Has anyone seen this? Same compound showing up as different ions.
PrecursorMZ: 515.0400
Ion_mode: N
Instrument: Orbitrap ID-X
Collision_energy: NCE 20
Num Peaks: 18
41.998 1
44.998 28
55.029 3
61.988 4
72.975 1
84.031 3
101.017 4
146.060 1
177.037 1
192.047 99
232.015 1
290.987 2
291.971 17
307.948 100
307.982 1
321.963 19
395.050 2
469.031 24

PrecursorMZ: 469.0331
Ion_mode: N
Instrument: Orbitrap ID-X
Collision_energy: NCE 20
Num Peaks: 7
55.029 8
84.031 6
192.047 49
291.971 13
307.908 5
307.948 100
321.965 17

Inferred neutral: 470.0418 from 515.0400 as [M+HCOO]-; 470.0404 from 469.0331 as [M-H]-
1. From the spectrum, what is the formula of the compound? C21H19BrN4O2S
2. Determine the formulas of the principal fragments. from the [M-H]- precursor, 321.965 C12H9BrN3OS-, 307.948 C11H7BrN3OS-
3. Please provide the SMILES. c1(-c2cc3cc(Br)ccc3o2)nnc(SCC(=O)NC(C)c2ccccc2)n1C
4. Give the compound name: 2-{[5-(5-bromo-1-benzofuran-2-yl)-4-methyl-4H-1,2,4-triazol-3-yl]sulfanyl}-N-(1-phenylethyl)acetamide
